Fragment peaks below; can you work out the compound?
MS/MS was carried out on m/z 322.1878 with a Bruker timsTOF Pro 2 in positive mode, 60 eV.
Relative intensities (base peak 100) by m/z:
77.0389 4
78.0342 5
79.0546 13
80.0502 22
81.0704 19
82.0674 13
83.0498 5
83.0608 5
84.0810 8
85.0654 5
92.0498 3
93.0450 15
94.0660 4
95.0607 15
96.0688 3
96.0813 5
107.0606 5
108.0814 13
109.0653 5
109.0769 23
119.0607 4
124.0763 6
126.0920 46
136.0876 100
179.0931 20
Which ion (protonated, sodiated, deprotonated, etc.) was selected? [M+H]+
Elemental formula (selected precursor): C15H24N5O3+
Top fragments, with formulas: 179.0931 C8H11N4O+; 136.0876 C7H10N3+; 126.0920 C7H12NO+; 109.0769 C6H9N2+; 95.0607 C5H7N2+; 93.0450 C5H5N2+; 81.0704 C6H9+; 80.0502 C5H6N+
Which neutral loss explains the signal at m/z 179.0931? C7H13NO2
Assigned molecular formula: C15H23N5O3
Molecular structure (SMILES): c1cnc(N(C)C)nc1CNC(=O)N1CCCC(CC(=O)O)C1
